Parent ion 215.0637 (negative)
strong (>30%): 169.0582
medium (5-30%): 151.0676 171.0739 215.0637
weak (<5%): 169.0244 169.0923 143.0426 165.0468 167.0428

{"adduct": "[M-H]-", "candidate_formulas": "C9H10F2N2O2 (-0.3 ppm), C14H13Cl (+1.8 ppm), C10H14FO2P (-2.6 ppm), C11H14ClFO (-3.4 ppm); 5 CHNOPSFCl formulas within 5 ppm", "formula": "C9H10F2N2O2", "fragments": "171.0739 C8H9F2N2-; 169.0582 C8H7F2N2-; 151.0676 C8H8FN2-", "neutral_losses": "CO2 (carbon dioxide) to 171.0739; CH2O2 (formic acid (or H2O + CO)) to 169.0582", "smiles": "c1(C(=O)O)c(C(F)F)nc2n1CCCC2", "instrument": "Orbitrap ID-X", "collision_energy": "NCE 20%"}
